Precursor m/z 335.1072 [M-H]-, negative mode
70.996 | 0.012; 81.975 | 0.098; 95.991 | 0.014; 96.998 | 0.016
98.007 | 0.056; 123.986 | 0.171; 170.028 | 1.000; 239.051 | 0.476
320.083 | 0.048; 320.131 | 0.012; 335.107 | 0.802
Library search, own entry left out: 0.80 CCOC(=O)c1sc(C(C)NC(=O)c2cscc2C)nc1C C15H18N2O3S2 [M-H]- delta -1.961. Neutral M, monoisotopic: 336.1144. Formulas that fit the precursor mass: C16H20N2O4S (+0.3 ppm), C14H14F2N6O2 (-0.5 ppm), C9H20N8O2S2 (-1.7 ppm), C13H18F6O3 (-4.6 ppm), C17H21O5P (+5.4 ppm); 76 CHNOPSFCl formulas within 10 ppm. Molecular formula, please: C16H20N2O4S. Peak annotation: 320.083 C15H16N2O4S-, 239.051 C10H11N2O3S-, 170.028 C7H8NO2S-, 123.986 C5H2NOS-, 98.007 C4H4NS-. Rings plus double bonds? 8. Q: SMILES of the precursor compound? CCOC(=O)c1sc(C(C)NC(=O)c2ccc(CC)o2)nc1C. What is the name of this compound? ethyl 2-{1-[(5-ethylfuran-2-yl)formamido]ethyl}-4-methyl-1,3-thiazole-5-carboxylate. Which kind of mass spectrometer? Bruker timsTOF Pro 2. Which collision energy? 20/40/60 eV combined. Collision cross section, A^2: 189.0.
